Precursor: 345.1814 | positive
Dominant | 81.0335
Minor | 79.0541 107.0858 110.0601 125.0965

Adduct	[M+H]+
Formula	C19H24N2O4
Fragments	110.0601 C6H8NO+, 107.0858 C8H11+, 81.0335 C5H5O+, 79.0541 C6H7+
Smiles	O=C(NC1CCCC2OCCC12)N(Cc1ccco1)Cc1ccco1
Instrument	Bruker timsTOF Pro 2
Collision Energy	40 eV
Ccs	181.3
